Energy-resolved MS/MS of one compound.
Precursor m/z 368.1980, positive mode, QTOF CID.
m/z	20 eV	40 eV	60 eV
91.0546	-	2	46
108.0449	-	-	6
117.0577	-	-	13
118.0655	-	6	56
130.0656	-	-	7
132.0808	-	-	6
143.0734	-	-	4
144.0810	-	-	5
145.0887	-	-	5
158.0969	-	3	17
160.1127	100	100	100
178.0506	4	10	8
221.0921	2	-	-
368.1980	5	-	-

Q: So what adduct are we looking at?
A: [M+H]+
Q: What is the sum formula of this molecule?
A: C21H25N3O3
Q: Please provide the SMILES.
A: CC(=O)Nc1ccc(O)c(C(=O)N(C)Cc2ccccc2N2CCCC2)c1
Q: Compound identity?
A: 5-acetamido-2-hydroxy-N-methyl-N-{[2-(pyrrolidin-1-yl)phenyl]methyl}benzamide
